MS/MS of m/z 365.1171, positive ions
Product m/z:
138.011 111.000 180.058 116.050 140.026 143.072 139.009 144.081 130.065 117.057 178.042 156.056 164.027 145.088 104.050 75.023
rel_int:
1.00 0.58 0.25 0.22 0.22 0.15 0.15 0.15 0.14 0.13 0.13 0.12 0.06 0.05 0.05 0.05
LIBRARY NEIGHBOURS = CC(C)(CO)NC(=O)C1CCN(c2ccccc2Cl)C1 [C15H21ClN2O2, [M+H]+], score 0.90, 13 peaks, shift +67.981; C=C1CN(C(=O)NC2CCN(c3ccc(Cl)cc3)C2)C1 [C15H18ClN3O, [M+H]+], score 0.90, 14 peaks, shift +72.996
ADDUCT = [M+H]+
FORMULA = C20H17ClN4O
GROUPS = aniline nitrogen, benzene ring, indole, pyrrolidine, aryl chloride
SMILES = Clc1ccccc1N1CCC(c2nc(-c3cccc4[nH]ccc34)no2)C1
INSTRUMENT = Bruker timsTOF Pro 2
COLLISION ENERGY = 60 eV
CCS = 187.0
